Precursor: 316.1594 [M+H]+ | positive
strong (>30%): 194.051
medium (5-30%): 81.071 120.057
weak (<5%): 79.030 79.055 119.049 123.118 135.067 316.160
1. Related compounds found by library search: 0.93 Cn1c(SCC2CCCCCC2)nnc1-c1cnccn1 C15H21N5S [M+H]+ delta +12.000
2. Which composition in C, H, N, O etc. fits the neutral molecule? C16H21N5S
3. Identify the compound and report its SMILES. c1cnc(-c2nnc(SCC3CCC=CCCC3)n2C)cn1
4. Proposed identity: 2-(5-{[(cyclooct-4-en-1-yl)methyl]sulfanyl}-4-methyl-4H-1,2,4-triazol-3-yl)pyrazine
5. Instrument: Bruker timsTOF Pro 2
6. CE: 20/40/60 eV combined
7. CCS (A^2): 179.6
